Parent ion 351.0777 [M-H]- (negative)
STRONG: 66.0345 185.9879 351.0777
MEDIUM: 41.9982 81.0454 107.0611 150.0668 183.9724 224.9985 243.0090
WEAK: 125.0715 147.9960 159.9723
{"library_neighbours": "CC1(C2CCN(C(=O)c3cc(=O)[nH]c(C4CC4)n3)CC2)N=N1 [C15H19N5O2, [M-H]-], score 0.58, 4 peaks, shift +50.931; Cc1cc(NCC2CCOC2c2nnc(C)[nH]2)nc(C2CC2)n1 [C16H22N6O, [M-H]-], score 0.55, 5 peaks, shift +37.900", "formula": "C16H18Cl2N4O", "fragments": "243.0090 C10H9Cl2N2O-; 185.9879 C8H6Cl2N-; 66.0345 C4H4N-", "diagnostic_ions": "41.9982 = cyanate", "rdbe": "9", "name": "1-(3,4-dichlorophenyl)-4-(3-methyl-1H-pyrazole-5-carbonyl)-1,4-diazepane", "smiles": "Cc1cc(C(=O)N2CCCN(c3ccc(Cl)c(Cl)c3)CC2)n[nH]1", "instrument": "Orbitrap ID-X, MSn scans merged into one pseudo-MS2", "collision_energy": "merged NCE 20/30/40/60"}
